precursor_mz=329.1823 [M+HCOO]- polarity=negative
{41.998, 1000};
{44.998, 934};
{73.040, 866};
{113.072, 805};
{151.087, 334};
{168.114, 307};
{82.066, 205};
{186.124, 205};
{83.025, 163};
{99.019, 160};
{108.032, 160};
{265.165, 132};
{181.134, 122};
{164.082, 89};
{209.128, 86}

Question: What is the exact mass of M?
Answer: 284.1848
Question: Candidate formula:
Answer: C13H24N4O3
Question: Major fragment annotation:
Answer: 186.124 C8H16N3O2-, 168.114 C8H14N3O-, 151.087 C8H11N2O-, 113.072 C5H9N2O-, 83.025 C3H3N2O-, 82.066 C5H8N-, 73.040 C2H5N2O-, 41.998 CNO-
Question: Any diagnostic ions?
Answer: 41.998 = cyanate
Question: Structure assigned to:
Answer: Melanostatin
Question: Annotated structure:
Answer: CC(C)CC(NC(=O)C1CCCN1)C(=O)NCC(N)=O
Question: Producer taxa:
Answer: Streptomyces clavifer
Question: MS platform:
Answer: Orbitrap ID-X
Question: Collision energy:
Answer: NCE 60%
